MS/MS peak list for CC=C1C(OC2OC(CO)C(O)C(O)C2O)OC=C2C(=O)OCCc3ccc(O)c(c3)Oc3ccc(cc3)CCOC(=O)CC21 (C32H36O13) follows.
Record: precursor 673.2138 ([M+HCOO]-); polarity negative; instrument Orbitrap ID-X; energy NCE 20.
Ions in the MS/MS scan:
     peak_mz        Abund
      59.014            6
      89.024           11
     113.024            7
     119.035            7
     179.056           11
     369.134            9
     395.112           95
     465.154          100
     627.205            6
